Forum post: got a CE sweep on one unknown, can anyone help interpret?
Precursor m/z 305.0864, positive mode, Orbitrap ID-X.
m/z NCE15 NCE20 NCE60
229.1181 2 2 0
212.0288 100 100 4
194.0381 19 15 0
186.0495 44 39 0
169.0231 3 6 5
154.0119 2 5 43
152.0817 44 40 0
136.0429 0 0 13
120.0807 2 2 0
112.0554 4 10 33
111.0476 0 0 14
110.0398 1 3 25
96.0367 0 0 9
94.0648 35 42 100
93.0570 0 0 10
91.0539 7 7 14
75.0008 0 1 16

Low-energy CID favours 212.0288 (C8H7FN3OS+), whereas high-energy CID favours 94.0648 (C6H8N+).
Adduct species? [M+H]+
What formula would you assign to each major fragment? 212.0288 C8H7FN3OS+; 194.0381 C8H8N3OS+; 186.0495 C7H9FN3S+; 154.0119 C7H5FNS+; 152.0817 C7H10N3O+; 112.0554 C6H7FN+; 111.0476 C6H6FN+; 110.0398 C6H5FN+
Which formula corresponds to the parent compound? C14H13FN4OS
What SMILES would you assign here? O=C(NNC(=S)Nc1ccc(F)cc1)Nc1ccccc1
Name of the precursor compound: 2-{[(4-fluorophenyl)amino]carbonothioyl}-N-phenylhydrazinecarboxamide
